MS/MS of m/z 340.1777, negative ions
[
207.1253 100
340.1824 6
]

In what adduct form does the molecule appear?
[M-H]-
Monoisotopic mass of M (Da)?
341.1852
Which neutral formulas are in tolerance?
C18H23N5O2 (-0.6 ppm), C18H31NOS2 (+0.8 ppm), C15H29F2NO3S (+4.0 ppm), C11H28N5O5P (+6.4 ppm); 29 CHNOPSFCl formulas within 10 ppm
What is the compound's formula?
C18H23N5O2
Deduce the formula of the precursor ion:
C18H22N5O2-
Main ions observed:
207.1253 C10H15N4O-
Best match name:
1-{3-[2-(dimethylamino)-6-hydroxypyrimidin-4-yl]pyrrolidin-1-yl}-2-(4-methylpyridin-3-yl)ethan-1-one
Enter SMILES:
Cc1ccncc1CC(=O)N1CCC(c2cc(O)nc(N(C)C)n2)C1
Which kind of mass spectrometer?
Bruker timsTOF Pro 2
Which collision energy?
20 eV
Collision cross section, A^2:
196.9
